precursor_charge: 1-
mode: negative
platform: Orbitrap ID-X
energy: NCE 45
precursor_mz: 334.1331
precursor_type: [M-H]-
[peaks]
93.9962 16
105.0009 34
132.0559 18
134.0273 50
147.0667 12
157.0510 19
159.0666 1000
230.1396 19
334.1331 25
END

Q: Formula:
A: C15H21N5O2S
Q: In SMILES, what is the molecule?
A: Cc1cc2ncnc(N3CC(CN(C)S(=O)(=O)C4CC4)C3)c2[nH]1
Q: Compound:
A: N-methyl-N-[(1-{6-methyl-5H-pyrrolo[3,2-d]pyrimidin-4-yl}azetidin-3-yl)methyl]cyclopropanesulfonamide
